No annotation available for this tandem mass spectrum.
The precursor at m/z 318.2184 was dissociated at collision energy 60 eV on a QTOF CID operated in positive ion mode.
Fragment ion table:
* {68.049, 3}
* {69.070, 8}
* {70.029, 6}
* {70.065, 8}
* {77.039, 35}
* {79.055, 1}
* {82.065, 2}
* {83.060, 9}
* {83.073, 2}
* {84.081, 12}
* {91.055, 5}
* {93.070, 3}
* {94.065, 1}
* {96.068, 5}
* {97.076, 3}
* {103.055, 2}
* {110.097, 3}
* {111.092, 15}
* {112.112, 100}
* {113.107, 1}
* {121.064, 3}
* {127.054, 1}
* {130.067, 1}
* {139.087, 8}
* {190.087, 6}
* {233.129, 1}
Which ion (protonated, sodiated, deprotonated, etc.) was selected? [M+H]+. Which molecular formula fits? C18H27N3O2. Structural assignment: O=C(Oc1ccccc1)N1CCN(CCN2CCCCC2)CC1.
